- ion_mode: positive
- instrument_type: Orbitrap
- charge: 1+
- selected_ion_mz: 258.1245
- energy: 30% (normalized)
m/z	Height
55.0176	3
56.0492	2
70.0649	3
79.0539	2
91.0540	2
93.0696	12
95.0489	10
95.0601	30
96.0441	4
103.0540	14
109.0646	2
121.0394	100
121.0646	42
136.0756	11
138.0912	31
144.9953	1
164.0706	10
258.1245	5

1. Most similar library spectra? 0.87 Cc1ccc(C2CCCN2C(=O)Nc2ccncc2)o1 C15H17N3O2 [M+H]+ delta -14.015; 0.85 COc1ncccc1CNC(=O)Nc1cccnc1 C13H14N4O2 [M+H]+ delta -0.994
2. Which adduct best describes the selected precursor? [M+H]+
3. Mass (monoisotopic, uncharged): 257.1164
4. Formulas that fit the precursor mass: C8H21Cl2N5 (-0.7 ppm), C11H16FN3O3 (-1.3 ppm), C6H17ClFN7O (+2.0 ppm), C14H15N3O2 (+3.1 ppm), C13H20ClNO2 (-4.0 ppm); 8 CHNOPSFCl formulas within 5 ppm
5. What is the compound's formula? C14H15N3O2
6. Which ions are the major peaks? 138.0912 C8H12NO+, 121.0646 C8H9O+, 121.0394 C6H5N2O+
7. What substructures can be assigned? urea; pyridine; pyrrolidine; furan
8. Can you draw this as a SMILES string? c1(C2CCCN2C(=O)Nc2ccncc2)ccco1
